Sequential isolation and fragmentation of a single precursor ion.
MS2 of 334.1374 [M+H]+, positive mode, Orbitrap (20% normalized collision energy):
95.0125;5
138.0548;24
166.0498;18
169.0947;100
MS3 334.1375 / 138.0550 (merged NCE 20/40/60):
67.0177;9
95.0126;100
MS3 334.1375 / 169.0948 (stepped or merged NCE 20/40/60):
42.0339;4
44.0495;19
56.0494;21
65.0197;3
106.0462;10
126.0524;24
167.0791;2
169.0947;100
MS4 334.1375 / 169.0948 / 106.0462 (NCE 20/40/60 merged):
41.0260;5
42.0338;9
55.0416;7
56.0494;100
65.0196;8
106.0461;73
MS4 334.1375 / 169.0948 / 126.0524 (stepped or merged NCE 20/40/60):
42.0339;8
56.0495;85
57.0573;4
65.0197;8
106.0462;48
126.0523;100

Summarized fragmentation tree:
C14H19F3N3O3+, minus C7H11F3N2O gives C7H8NO2+
C14H19F3N3O3+, minus C8H7NO3 gives C6H12F3N2+, minus C2H6FN gives C4H6F2N+
C14H19F3N3O3+, minus C8H7NO3 gives C6H12F3N2+, minus C2H5N gives C4H7F3N+
Neutral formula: C14H18F3N3O3. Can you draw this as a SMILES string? CC(NC(=O)c1ccoc1)C(=O)N1CCN(CC(F)(F)F)CC1.
